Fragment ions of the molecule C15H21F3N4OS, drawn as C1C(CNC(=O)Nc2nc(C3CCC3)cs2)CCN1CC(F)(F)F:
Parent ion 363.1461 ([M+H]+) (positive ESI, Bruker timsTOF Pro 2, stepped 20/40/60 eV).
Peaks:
<209.090, 7>
<183.111, 54>
<183.040, 6>
<181.044, 100>
<166.084, 19>
<155.064, 14>
<153.012, 69>
<127.033, 9>
Collision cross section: 181.5
